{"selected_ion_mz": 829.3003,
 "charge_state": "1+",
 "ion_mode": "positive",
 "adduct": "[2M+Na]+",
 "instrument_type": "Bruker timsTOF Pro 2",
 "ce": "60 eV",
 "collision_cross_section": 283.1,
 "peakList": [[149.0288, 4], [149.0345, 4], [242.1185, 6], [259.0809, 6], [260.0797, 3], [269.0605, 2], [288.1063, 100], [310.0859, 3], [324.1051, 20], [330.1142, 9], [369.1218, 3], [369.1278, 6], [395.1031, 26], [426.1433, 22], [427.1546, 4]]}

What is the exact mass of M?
403.1566
Neutral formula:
C20H25N3O4S
What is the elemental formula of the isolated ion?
C40H50N6NaO8S2+
Give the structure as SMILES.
CNC(=O)NC(=O)CCN1CCc2cc(OC)c(OC)cc2C1c1cccs1
Identify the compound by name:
1-{3-[6,7-dimethoxy-1-(thiophen-2-yl)-1,2,3,4-tetrahydroisoquinolin-2-yl]propanoyl}-3-methylurea
